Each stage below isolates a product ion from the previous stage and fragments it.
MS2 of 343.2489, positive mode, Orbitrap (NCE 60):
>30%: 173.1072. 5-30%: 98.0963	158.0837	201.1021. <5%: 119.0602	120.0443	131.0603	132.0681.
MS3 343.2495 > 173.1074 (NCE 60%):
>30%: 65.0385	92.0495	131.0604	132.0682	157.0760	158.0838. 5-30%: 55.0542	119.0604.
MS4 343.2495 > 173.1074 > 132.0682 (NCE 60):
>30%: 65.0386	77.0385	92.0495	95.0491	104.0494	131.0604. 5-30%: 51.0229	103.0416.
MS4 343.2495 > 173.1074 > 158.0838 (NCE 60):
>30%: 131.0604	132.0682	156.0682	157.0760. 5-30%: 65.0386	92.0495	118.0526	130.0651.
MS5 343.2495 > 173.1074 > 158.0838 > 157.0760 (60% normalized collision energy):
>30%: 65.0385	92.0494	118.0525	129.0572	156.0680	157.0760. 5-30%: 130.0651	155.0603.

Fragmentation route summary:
C20H31N4O+ -(C9H18N2O)-> C11H13N2+ -(C3H5)-> C8H8N2+
C20H31N4O+ -(C9H18N2O)-> C11H13N2+ -(CH3)-> C10H10N2+ -(H)-> C10H9N2+
1. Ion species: [M+H]+
2. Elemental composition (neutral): C20H30N4O
3. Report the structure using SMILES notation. CN(C)CC1CCN(C(=O)C(C)(C)Cc2nc3ccccc3[nH]2)CC1
